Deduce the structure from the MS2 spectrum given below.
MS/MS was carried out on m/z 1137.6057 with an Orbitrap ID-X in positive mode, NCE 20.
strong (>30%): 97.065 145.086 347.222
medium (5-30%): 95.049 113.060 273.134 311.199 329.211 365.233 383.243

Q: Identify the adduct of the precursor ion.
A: [M+H]+
Q: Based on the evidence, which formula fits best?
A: C55H92O24
Q: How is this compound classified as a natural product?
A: Terpenoids; Steroids; Pregnane steroids
Q: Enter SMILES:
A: COC1CC(OC2CCC3(C)C(=CCC4(O)C3C(O)C(O)C3(C)C(C(C)O)CCC43O)C2)OC(C)C1OC1CC(OC)C(OC2CC(OC)C(OC3OC(C)C(OC4OC(CO)C(O)C(O)C4O)C(OC)C3O)C(C)O2)C(C)O1
Q: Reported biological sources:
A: Hoya carnosa
